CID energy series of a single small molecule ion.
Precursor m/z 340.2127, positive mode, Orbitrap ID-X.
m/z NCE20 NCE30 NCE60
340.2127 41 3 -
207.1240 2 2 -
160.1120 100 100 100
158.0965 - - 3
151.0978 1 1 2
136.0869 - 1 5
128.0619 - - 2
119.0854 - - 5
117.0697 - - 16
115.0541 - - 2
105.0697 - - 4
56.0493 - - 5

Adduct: [M+H]+
Fragments: 160.1120 C11H14N+, 117.0697 C9H9+
Formula: C19H25N5O
Smiles: Cc1nc2n(n1)CCCC2NC(=O)C(C)N1CCc2ccccc2C1
